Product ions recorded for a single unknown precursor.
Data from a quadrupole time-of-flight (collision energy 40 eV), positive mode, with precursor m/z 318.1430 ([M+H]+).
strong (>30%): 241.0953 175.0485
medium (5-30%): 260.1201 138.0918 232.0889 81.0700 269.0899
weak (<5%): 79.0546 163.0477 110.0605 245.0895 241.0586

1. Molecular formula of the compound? C14H18F3N3O2
2. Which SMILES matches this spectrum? CNC(=O)CC1(O)CCCN(c2ccc(C(F)(F)F)cn2)C1
3. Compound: 2-{3-hydroxy-1-[5-(trifluoromethyl)pyridin-2-yl]piperidin-3-yl}-N-methylacetamide
